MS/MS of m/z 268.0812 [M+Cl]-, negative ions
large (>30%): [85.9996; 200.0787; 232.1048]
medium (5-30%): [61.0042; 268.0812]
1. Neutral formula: C7H15N5O4
2. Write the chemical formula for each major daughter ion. 232.1048 C7H14N5O4-; 200.0787 C6H10N5O3-; 85.9996 CN3O2-; 61.0042 HN2O2-
3. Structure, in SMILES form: COC(=O)C(N)CCCN=C(N)N[N+](=O)[O-]
4. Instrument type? Orbitrap ID-X
5. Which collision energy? 15% (normalized)
